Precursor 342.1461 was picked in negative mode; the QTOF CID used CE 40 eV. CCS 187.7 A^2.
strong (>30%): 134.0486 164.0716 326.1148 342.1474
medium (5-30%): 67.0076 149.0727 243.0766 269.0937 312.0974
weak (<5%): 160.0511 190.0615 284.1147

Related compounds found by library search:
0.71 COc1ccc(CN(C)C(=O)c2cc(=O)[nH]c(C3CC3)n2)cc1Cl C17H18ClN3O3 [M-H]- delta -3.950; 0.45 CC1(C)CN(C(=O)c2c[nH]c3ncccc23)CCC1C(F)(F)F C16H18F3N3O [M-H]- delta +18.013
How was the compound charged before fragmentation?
[M-H]-
Which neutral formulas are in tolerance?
C18H21N3O4 (+0.5 ppm), C15H22FN3O5 (-2.8 ppm), C12H30N3O2PS2 (+4.9 ppm), C18H24ClF2NO (+5.6 ppm), C10H26ClN7O2S (-6.8 ppm); 51 CHNOPSFCl formulas within 10 ppm
Which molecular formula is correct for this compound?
C18H21N3O4
Functional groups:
amide, methoxy, benzene ring, pyrimidine
What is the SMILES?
c1(OC)cc(CN(C)C(=O)c2cc(=O)[nH]c(C3CC3)n2)cc(OC)c1
